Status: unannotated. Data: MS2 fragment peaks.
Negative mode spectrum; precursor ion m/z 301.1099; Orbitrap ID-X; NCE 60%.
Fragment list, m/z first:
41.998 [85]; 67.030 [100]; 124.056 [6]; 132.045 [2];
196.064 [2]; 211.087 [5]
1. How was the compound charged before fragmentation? [M-H]-
2. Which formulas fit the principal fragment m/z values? 124.056 C7H7FN-, 67.030 C3H3N2-, 41.998 CNO-
3. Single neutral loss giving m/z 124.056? C8H7N3O2
4. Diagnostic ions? 41.998 = cyanate
5. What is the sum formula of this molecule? C15H15FN4O2
6. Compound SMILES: Cc1ccc(F)c(N2C(=O)NC(C)(Cn3cccn3)C2=O)c1
